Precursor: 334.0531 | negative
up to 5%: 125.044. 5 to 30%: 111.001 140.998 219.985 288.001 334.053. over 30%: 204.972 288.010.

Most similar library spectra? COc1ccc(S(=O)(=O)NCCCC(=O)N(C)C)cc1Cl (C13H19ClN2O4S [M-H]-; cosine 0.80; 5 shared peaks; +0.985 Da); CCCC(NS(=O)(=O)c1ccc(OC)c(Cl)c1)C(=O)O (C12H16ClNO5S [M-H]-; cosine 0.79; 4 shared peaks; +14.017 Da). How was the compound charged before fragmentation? [M-H]-. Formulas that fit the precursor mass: C13H18ClNO5S (+2.9 ppm), C16H15Cl2N3O (+3.5 ppm), C15H9N7OS (+4.3 ppm), C10H16ClF2NO7 (+6.1 ppm); 89 CHNOPSFCl formulas within 10 ppm. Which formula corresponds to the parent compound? C13H18ClNO5S. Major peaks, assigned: 288.010 C11H11ClNO4S-, 219.985 C7H7ClNO3S-, 204.972 C7H6ClO3S-, 111.001 C6H4Cl-. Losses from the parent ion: C2H6O (ethanol) to 288.010. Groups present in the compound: ester; methoxy; sulfonamide; benzene ring; aryl chloride. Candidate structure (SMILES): CCOC(=O)CCCNS(=O)(=O)c1ccc(OC)c(Cl)c1. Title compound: ethyl 4-(3-chloro-4-methoxybenzenesulfonamido)butanoate. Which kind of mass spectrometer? Bruker timsTOF Pro 2. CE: 20/40/60 eV combined. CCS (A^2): 178.9.
